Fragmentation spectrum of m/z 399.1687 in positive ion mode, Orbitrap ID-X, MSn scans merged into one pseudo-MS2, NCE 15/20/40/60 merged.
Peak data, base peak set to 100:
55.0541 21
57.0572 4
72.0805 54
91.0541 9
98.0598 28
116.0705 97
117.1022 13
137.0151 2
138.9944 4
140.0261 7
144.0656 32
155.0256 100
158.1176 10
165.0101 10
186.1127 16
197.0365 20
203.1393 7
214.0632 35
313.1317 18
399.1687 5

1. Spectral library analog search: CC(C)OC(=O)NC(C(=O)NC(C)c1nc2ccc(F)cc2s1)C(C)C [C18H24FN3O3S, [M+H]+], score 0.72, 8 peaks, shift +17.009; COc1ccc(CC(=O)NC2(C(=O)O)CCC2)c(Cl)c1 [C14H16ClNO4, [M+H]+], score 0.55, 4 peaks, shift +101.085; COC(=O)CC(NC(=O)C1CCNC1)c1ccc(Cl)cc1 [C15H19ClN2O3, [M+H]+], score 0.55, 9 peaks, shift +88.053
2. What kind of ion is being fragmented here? [M+H]+
3. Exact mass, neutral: 398.1608
4. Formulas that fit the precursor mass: C19H27ClN2O5 (+1.4 ppm), C19H23N6O2P (-1.5 ppm), C22H26ClF3O (-2.5 ppm), C17H24ClFN6O2 (-4.8 ppm); 59 CHNOPSFCl formulas within 5 ppm
5. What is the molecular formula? C19H27ClN2O5
6. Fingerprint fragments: 72.0805 = valine immonium
7. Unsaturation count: 7
8. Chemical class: Hybrid peptides
9. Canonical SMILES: COC(=O)CC(NC(=O)C(NC(=O)OC(C)C)C(C)C)c1ccc(Cl)cc1
10. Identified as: (S,S)-Valifenalate
